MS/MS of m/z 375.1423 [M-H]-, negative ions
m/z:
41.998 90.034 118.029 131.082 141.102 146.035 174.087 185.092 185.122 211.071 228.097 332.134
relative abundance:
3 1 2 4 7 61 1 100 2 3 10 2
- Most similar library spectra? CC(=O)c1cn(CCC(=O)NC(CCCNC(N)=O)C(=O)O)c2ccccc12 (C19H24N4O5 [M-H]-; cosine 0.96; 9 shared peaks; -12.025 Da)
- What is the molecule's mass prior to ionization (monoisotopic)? 376.1495
- Formulas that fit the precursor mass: C16H20N6O5 (+0.2 ppm), C11H21ClN10O3 (+2.4 ppm), C10H26Cl2N8O3 (-2.4 ppm); 51 CHNOPSFCl formulas within 5 ppm
- State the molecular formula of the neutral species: C16H20N6O5
- Neutral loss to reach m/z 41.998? C15H19N5O4
- Which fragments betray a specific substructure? 41.998 = cyanate
- What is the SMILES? NC(=O)NCCCC(NC(=O)CCn1nnc2ccccc2c1=O)C(=O)O
- Instrument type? Orbitrap ID-X
- Collision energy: NCE 30%
